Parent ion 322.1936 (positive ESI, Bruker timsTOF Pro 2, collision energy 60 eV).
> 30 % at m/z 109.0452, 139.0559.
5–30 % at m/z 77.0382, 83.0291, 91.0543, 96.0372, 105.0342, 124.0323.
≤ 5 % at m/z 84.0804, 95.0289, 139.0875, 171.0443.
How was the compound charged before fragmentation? [M+H]+
Formulas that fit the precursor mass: C15H29FNO3P (-1.8 ppm), C16H29ClFNO2 (-2.4 ppm), C17H24FN3O2 (+3.3 ppm), C12H24F5N3O (+7.4 ppm); 19 CHNOPSFCl formulas within 10 ppm
State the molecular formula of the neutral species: C17H24FN3O2
The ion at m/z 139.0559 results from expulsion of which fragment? C9H17N3O
Best-matching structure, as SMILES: COc1cccc(CN2CCC(N3CCCNC3=O)CC2)c1F
Identify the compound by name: 1-{1-[(2-fluoro-3-methoxyphenyl)methyl]piperidin-4-yl}-1,3-diazinan-2-one
